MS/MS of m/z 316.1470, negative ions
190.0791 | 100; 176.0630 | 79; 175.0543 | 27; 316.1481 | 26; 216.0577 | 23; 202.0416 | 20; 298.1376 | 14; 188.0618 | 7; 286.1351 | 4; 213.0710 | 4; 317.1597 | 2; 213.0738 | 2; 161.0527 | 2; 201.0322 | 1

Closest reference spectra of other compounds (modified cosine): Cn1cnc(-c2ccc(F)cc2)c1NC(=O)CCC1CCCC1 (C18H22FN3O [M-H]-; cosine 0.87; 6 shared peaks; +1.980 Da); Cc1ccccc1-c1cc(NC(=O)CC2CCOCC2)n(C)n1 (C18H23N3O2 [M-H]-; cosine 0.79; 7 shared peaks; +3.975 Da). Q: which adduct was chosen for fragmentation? [M-H]-. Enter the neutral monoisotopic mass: 317.1540. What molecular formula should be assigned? C17H20FN3O2. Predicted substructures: amide, benzene ring, imidazole, aryl fluoride. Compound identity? N-[4-(4-fluorophenyl)-1-methyl-1H-imidazol-5-yl]-3-(oxolan-2-yl)propanamide. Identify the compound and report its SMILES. Cn1cnc(-c2ccc(F)cc2)c1NC(=O)CCC1CCCO1. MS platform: Bruker timsTOF Pro 2. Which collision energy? 40 eV. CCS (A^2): 175.8.
